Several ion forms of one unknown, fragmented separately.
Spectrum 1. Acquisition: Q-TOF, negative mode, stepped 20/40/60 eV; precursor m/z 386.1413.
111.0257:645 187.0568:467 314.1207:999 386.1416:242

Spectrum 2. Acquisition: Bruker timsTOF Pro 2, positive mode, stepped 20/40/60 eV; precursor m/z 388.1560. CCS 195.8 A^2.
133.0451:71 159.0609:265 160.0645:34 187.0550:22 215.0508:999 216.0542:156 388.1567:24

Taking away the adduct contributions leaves 387.1486 from 386.1413 as [M-H]-; 387.1487 from 388.1560 as [M+H]+.
Formula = C21H22FNO5
Fragments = from the [M-H]- precursor, 314.1207 C18H17FNO3-; 187.0568 C12H8FO-; 111.0257 C6H4FO-
Smiles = O=C(O)CCN(C(=O)c1ccc(Oc2cccc(F)c2)cc1)C1CCOCC1
